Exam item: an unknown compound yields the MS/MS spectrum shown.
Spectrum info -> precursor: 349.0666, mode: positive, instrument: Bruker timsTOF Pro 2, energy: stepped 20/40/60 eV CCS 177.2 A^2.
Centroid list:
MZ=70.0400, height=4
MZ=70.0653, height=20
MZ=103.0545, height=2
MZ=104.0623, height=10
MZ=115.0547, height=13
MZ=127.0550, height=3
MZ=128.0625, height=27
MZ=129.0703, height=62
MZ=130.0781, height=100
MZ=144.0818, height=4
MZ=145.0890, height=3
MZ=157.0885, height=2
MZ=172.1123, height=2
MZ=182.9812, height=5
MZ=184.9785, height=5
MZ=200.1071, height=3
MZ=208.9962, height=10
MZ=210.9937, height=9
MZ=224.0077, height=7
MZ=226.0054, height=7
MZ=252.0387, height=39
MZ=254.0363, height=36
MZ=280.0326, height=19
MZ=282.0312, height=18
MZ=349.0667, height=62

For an [M+H]+ ion, the uncharged species has mass 349.0666 - 1.0073 = 348.0593 Da.
The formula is C15H17BrN4O (+2.2 ppm, RDBE 9).
What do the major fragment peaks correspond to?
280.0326 C13H15BrNO+, loss of C2H3N3
252.0387 C12H15BrN+, loss of C3H3N3O
130.0781 C10H10+, loss of C5H8BrN4O
129.0703 C10H9+, loss of C5H9BrN4O
128.0625 C10H8+, loss of C5H10BrN4O
115.0547 C9H7+, loss of C6H11BrN4O
70.0653 C4H8N+, loss of C11H10BrN3O; pyrrolinium (proline/pyrrolidine immonium)
Cleaved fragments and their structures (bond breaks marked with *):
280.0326 *C(C)C(=O)N1CCCC1c1cccc(Br)c1
70.0653 *C1CCCN1*
So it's CC(C(=O)N1CCCC1c1cccc(Br)c1)n1cncn1, which fits C15H17BrN4O.
